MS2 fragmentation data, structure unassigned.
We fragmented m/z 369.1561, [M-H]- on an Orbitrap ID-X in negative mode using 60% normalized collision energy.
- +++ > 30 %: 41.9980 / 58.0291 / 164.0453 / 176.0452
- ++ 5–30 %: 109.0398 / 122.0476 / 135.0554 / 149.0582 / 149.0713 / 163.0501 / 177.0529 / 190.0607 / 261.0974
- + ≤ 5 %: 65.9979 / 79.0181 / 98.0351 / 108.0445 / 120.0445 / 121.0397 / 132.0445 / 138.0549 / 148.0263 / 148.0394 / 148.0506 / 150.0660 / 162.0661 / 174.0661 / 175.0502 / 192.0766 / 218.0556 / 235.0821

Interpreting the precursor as [M-H]- gives M = 369.1561 + 1.0073, i.e. 370.1634 Da.
38 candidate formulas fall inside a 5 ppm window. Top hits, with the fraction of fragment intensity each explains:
C14H23ClN8O2 +0.3 ppm, 100%
C13H23N8O3P +0.8 ppm, 100%
C19H22N4O4 -2.0 ppm, 100%
C12H19FN10O3 +2.2 ppm, 100%
C12H22N10O2S -3.8 ppm, 99%
Rather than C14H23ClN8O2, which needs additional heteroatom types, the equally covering C19H22N4O4 is selected (-2.0 ppm, RDBE 11).
Diagnostic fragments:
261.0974 C12H13N4O3-, loss of C7H8O
218.0556 C10H8N3O3-, loss of C9H13NO
190.0607 C9H8N3O2-, loss of C10H13NO2
177.0529 C8H7N3O2-, loss of C11H14NO2
176.0452 C8H6N3O2-, loss of C11H15NO2
164.0453 C7H6N3O2-, loss of C12H15NO2
163.0501 C8H7N2O2-, loss of C11H14N2O2
58.0291 C2H4NO-, loss of C17H17N3O3
41.9980 CNO-, loss of C18H21N3O3; cyanate
Portions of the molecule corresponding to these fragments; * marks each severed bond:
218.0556 *C(=O)CCc1c(C)[nH]c2cc(=O)[nH]n2c1=O
190.0607 *CCc1c(C)[nH]c2cc(=O)[nH]n2c1=O
177.0529 *Cc1c(C)[nH]c2cc(=O)[nH]n2c1=O
176.0452 *Cc1c(C)[nH]c2cc(=O)[nH]n2c1=O
Taken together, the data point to Cc1[nH]c2cc(=O)[nH]n2c(=O)c1CCC(=O)NC(CO)Cc1ccccc1 (C19H22N4O4).
